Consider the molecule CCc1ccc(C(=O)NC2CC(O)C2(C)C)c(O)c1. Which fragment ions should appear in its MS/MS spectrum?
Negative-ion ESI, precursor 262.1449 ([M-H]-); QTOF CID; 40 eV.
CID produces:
+++ (above 30% of base peak): [106.042 [C7H6O-], 121.066 [C8H9O-], 146.061 [C9H8NO-], 164.072 [C9H10NO2-], 190.087 [C11H12NO2-]]
++ (5-30%): [119.051 [C8H7O-], 163.076 [C10H11O2-], 218.119 [C13H16NO2-]]
